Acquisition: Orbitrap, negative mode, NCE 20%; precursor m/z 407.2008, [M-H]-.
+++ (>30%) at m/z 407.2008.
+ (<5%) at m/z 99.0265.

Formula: C21H32N2O4S
Precursor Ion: C21H31N2O4S-
Smiles: C1CN(S(=O)(=O)c2ccc(NC(=O)C3CCC(CCCC)CC3)cc2)CCO1
Name: 4-butyl-N-[4-(morpholin-4-ylsulfonyl)phenyl]cyclohexanecarboxamide
